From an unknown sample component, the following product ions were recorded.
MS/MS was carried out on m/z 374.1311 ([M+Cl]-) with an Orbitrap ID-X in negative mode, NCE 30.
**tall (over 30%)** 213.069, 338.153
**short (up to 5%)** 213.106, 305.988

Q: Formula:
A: C16H25N3O3S
Q: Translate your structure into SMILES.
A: CC(C)NS(=O)(=O)c1ccc(NC(=O)NC2CCCCC2)cc1
